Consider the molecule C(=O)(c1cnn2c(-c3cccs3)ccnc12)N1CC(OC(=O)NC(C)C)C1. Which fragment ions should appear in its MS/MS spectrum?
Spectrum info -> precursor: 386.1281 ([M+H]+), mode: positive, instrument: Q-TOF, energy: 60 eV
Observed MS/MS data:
228.0237,100% "C11H6N3OS+" / 200.0287,64% "C10H6N3S+" / 173.0178,29% / 146.0067,10% / 121.0114,7% / 156.0568,7% / 129.0454,5% / 227.0395,5% "C11H7N4S+"
